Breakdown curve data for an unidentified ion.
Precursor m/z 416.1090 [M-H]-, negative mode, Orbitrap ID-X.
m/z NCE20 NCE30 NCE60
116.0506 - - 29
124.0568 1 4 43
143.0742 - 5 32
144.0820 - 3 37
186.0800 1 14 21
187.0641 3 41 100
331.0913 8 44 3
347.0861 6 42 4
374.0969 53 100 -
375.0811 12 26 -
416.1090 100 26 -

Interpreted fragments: 374.0969 C18H17FN3O3S-, 144.0820 C10H10N-, 143.0742 C10H9N-, 124.0568 C7H7FN-
Which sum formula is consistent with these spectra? C20H20FN3O4S
Resolved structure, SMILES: CC(=O)Nc1onc(C)c1-c1ccc(C)c(S(=O)(=O)Nc2ccc(F)cc2C)c1
Record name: N-(4-{3-[(4-FLUORO-2-METHYLPHENYL)SULFAMOYL]-4-METHYLPHENYL}-3-METHYL-1,2-OXAZOL-5-YL)ACETAMIDE
